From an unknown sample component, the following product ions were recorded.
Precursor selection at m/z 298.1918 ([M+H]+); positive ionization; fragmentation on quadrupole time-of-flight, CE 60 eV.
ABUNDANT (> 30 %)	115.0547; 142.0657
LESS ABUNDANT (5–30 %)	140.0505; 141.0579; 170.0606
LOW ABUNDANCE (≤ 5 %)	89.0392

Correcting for [M+H]+, the parent compound comes out at 298.1918 - 1.0073 = 297.1845 Da.
Considering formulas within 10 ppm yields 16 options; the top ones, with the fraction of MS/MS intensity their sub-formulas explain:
C18H23N3O +1.4 ppm, 100%
C8H21F2N9O +2.7 ppm, 92%
C11H20FN9 +6.6 ppm, 58%
C18H23N3O accounts for the largest share of fragment intensity and is selected (+1.4 ppm, RDBE 9).
Explaining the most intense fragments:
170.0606 C11H8NO+, loss of C7H16N2
142.0657 C10H8N+, loss of C8H16N2O
141.0579 C10H7N+, loss of C8H17N2O
140.0505 C10H6N+, loss of C8H18N2O
Fragments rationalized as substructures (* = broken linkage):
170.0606 *C(=O)c1cccc2ccc(C)nc12
142.0657 *c1cccc2ccc(C)nc12
141.0579 *c1cccc2ccc(C)nc12
140.0505 *c1cccc2ccc(C)nc12
Best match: CNCC1CCCN(C(=O)c2cccc3ccc(C)nc23)C1 [C18H23N3O]
